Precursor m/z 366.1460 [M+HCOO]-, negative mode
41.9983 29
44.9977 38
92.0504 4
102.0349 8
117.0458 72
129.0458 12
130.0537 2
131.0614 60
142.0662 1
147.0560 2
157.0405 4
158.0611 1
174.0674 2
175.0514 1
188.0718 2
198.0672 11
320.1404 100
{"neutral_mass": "321.1477", "formula": "C19H19N3O2", "neutral_losses": "CH2O2 (formic acid from the adduct) to 320.1404", "smiles": "O=C(Cn1cnc2ccccc21)NCC1Cc2ccccc2CO1", "instrument": "Orbitrap ID-X, MSn scans merged into one pseudo-MS2", "collision_energy": "stepped or merged NCE 15/20/40/60"}
